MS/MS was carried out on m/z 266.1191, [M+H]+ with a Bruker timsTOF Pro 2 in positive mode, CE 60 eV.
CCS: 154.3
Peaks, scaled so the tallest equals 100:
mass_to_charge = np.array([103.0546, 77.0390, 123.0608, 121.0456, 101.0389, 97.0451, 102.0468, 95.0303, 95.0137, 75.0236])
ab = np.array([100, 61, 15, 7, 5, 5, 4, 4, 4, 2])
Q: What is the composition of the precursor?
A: C14H17FNO3+
Q: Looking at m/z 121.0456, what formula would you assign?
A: C8H6F+
Q: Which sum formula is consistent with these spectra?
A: C14H16FNO3
Q: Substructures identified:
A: carboxylic acid; amide; benzene ring; aryl fluoride
Q: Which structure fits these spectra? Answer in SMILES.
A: CN(CCc1ccc(F)cc1)C(=O)C1(C(=O)O)CC1
Q: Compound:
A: 1-{[2-(4-fluorophenyl)ethyl](methyl)carbamoyl}cyclopropane-1-carboxylic acid
